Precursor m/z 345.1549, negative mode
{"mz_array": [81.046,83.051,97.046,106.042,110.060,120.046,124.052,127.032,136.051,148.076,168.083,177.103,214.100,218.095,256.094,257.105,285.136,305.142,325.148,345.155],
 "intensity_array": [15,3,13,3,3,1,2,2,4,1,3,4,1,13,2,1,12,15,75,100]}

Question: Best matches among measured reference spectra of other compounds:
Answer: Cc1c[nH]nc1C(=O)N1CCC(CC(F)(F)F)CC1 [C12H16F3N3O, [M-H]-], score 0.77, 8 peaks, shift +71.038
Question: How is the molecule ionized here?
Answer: [M-H]-
Question: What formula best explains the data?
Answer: C15H21F3N4O2
Question: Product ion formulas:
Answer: 325.148 C15H19F2N4O2-, 305.142 C15H18FN4O2-, 81.046 C4H5N2-
Question: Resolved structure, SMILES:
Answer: CCN(CC(F)(F)F)C(=O)C1CCCN(C(=O)c2cn[nH]c2C)C1
Question: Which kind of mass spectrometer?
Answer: Bruker timsTOF Pro 2
Question: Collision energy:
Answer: stepped 20/40/60 eV
Question: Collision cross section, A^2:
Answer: 173.8
